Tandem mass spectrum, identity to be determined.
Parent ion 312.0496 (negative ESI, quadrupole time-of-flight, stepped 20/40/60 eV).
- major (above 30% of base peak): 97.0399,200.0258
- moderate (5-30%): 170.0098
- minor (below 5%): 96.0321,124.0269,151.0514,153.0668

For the [M-H]- case the neutral comes to 312.0496 + 1.0073 = 313.0569 Da.
Of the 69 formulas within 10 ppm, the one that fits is C12H15N3O3S2 (+4.4 ppm, RDBE 7).
Candidate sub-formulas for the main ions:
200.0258 C7H8N2O3S-, loss of C5H6NS
170.0098 C7H8NS2-, loss of C5H6N2O3
151.0514 C7H7N2O2-, loss of C5H7NOS2
97.0399 C4H5N2O-, loss of C8H9NO2S2
96.0321 C4H4N2O-, loss of C8H10NO2S2
The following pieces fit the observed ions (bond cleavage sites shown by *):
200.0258 *S(=O)C(C)C(=O)Nc1cc(C)no1
151.0514 *C(C)C(=O)Nc1cc(C)no1
97.0399 *Nc1cc(C)no1
96.0321 *Nc1cc(C)no1
The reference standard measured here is N-(3-methyl-1,2-oxazol-5-yl)-2-[(2-methyl-1,3-thiazol-4-yl)methanesulfinyl]propanamide, C12H15N3O3S2, Cc1cc(NC(=O)C(C)S(=O)Cc2csc(C)n2)on1.
